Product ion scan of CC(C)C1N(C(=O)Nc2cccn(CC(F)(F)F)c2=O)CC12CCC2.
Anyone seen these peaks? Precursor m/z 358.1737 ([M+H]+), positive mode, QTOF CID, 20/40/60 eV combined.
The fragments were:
mz:79.0545 ab:65 / mz:81.0700 ab:207 / mz:109.1015 ab:61 / mz:123.1174 ab:145 / mz:124.1140 ab:76 / mz:140.1441 ab:56 / mz:163.0483 ab:82 / mz:166.1230 ab:99 / mz:173.0528 ab:157 / mz:193.0589 ab:1000 / mz:199.0318 ab:118 / mz:219.0383 ab:661
